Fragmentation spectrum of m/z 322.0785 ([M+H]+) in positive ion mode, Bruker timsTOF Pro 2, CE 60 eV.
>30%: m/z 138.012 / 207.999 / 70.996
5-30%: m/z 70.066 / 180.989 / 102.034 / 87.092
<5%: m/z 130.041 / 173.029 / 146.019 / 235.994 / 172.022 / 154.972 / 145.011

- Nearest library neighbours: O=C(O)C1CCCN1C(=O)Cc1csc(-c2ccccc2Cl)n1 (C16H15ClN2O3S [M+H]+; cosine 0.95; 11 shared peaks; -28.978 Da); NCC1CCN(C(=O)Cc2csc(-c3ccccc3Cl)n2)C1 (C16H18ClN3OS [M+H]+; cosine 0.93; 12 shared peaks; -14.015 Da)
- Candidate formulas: C7H18Cl2FN7S (+2.1 ppm), C15H16ClN3OS (+3.0 ppm), C8H12F5N5OS (+9.2 ppm); 76 CHNOPSFCl formulas within 10 ppm
- Empirical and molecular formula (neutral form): C15H16ClN3OS
- What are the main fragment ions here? 207.999 C10H7ClNS+; 87.092 C4H11N2+; 70.066 C4H8N+
- Are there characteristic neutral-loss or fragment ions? 70.066 = pyrrolinium (proline/pyrrolidine immonium)
- What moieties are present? amide, primary amine, benzene ring, pyrrolidine, thiazole, aryl chloride
- Propose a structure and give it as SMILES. NC1CCN(C(=O)Cc2csc(-c3ccccc3Cl)n2)C1
